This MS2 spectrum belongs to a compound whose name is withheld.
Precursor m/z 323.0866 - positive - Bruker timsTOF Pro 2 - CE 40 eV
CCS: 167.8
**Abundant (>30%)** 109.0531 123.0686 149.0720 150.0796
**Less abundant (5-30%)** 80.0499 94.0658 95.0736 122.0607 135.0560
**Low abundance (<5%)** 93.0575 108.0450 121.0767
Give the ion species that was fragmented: [M+H]+
Assigned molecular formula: C15H15FN2O3S
What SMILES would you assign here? Cc1cnc2c(c1)N(S(=O)(=O)c1cc(F)ccc1C)CCO2
